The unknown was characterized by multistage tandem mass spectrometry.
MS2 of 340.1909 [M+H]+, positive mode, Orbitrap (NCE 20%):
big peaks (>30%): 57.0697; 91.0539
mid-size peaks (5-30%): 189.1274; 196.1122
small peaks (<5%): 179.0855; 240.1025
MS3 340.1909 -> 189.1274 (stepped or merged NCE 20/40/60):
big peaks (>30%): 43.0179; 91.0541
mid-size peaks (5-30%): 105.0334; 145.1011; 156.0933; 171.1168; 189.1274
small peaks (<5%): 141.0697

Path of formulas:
C21H26NO3+ -(C8H9NO2)-> C13H17O+
formula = C21H25NO3
name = benzyl 4,4-dimethyl-3-oxo-1-phenylpentylcarbamate
smiles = CC(C)(C)C(=O)CC(NC(=O)OCc1ccccc1)c1ccccc1
